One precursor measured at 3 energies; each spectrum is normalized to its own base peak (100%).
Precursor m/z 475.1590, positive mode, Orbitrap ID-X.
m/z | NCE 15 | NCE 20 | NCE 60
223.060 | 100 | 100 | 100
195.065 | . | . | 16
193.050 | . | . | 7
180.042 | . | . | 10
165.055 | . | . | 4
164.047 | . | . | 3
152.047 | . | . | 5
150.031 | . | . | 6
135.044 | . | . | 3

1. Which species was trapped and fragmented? [M+H]+
2. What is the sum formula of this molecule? C24H26O10
3. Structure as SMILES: COC(=O)c1cc(OC)cc(OC)c1C(=O)c1c(OC)cc2c(c1O)C1CCC(O)C(C)(O2)O1
